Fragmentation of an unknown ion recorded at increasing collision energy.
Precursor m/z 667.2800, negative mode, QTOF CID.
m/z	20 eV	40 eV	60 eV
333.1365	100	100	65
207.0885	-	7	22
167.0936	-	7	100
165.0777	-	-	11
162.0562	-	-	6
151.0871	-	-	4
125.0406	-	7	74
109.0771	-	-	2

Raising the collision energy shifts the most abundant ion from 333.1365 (C16H18FN4O3-) to 167.0936 (C7H11N4O-).
adduct	[2M-H]-
fragments	333.1365 C16H18FN4O3-; 207.0885 C9H11N4O2-; 167.0936 C7H11N4O-; 165.0777 C7H9N4O-; 125.0406 C7H6FO-
formula	C16H19FN4O3
smiles	Cc1ccc(F)c(OCC(=O)N2CCC(c3nc(=O)[nH][nH]3)CC2)c1
